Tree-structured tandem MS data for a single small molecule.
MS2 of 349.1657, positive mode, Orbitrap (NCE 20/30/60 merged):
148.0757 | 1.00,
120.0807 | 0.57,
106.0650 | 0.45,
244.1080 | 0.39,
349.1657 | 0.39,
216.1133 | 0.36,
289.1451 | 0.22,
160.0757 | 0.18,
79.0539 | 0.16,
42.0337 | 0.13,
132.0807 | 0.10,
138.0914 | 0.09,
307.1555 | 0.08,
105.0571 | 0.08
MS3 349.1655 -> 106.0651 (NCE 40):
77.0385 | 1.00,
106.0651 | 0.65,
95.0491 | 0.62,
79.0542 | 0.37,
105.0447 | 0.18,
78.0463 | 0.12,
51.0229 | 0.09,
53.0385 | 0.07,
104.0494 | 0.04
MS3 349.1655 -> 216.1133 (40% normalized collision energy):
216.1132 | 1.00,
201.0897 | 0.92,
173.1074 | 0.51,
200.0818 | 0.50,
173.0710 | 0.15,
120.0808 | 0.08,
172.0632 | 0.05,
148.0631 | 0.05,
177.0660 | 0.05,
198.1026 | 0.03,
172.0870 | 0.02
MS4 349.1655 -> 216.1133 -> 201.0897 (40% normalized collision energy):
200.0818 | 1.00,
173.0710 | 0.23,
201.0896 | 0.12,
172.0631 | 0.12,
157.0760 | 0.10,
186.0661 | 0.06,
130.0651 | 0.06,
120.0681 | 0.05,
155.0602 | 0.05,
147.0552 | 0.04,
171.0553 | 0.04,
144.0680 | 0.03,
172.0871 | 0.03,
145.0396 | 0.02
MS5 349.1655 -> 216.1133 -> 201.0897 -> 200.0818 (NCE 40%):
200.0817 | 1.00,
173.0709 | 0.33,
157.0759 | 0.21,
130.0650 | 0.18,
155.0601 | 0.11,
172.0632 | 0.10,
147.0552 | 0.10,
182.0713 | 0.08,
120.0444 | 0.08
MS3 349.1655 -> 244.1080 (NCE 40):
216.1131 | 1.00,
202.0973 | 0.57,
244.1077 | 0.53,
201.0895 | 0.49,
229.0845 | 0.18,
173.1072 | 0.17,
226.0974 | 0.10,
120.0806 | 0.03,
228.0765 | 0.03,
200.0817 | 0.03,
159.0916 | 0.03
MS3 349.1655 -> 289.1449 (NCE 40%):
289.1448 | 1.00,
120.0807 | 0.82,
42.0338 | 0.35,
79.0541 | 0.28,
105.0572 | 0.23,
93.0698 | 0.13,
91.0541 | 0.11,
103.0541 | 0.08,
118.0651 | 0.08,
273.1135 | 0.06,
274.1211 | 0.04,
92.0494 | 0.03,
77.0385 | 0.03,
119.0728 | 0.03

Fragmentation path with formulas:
C20H21N4O2+ -(C13H13N3O2)-> C7H8N+
C20H21N4O2+ -(C8H7NO)-> C12H14N3O+ -(CH3)-> C11H11N3O+ -(H)-> C11H10N3O+
C20H21N4O2+ -(C7H7N)-> C13H14N3O2+
C20H21N4O2+ -(C2H4O2)-> C18H17N4+
Precursor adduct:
[M+H]+
Top-ranked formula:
C20H20N4O2
Superclass/class:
Pyrrolidines / Phenylpyrrolidines
Structure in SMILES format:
CN(C)c1cccc(-c2nc(C3CC(=O)N(c4ccccc4)C3)no2)c1
